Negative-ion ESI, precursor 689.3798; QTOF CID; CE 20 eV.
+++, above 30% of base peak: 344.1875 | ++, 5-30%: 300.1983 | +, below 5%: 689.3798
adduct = [2M-H]-
formula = C20H27NO4
fragments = 344.1875 C20H26NO4-, 300.1983 C19H26NO2-
smiles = CC1(C)CCc2ccccc2C(NC(=O)C2(C(=O)O)CCOCC2)C1
